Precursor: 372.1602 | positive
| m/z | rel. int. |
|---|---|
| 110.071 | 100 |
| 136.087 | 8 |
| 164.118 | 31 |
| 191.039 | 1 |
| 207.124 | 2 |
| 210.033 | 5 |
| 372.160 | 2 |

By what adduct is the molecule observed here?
[M+H]+
Formulas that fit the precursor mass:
C17H21N7OS (+0.3 ppm), C18H27Cl2N3O (-0.5 ppm), C9H22F5N7OS (+0.7 ppm), C12H24F2N5O4P (-1.3 ppm), C15H31FNO2PS2 (+3.1 ppm); 40 CHNOPSFCl formulas within 5 ppm
So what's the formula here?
C17H21N7OS
Contained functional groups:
amide, piperidine, imidazole, pyrazole, thiazole
Structure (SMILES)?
Cn1cc(-c2nc(C(=O)NC3CCN(c4nccn4C)CC3)cs2)cn1
MS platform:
Orbitrap ID-X
CE:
NCE 45%
